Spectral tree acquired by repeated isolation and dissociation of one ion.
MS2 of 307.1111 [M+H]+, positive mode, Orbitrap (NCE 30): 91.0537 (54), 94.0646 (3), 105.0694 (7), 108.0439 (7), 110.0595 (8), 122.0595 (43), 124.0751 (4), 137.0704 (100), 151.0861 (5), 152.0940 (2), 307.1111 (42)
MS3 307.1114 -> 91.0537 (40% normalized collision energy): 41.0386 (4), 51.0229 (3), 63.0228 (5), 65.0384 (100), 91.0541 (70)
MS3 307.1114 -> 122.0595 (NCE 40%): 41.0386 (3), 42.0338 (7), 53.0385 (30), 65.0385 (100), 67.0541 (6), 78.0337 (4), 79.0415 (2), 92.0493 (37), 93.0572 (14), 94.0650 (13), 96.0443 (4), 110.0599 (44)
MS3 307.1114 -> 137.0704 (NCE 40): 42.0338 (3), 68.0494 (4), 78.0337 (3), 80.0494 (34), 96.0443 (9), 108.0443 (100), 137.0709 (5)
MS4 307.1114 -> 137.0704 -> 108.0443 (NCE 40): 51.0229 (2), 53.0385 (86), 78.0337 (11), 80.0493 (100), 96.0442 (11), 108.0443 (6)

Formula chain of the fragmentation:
C15H19N2O3S+ -(C8H12N2O3S)-> C7H7+
C15H19N2O3S+ -(C8H11NO2S)-> C7H8NO+
C15H19N2O3S+ -(C8H10O2S)-> C7H9N2O+ -(CH3N)-> C6H6NO+
FORMULA: C15H18N2O3S
SMILES: COc1ncccc1CN(C)S(=O)(=O)Cc1ccccc1
NAME: N-[(2-METHOXYPYRIDIN-3-YL)METHYL]-N-METHYL-1-PHENYLMETHANESULFONAMIDE
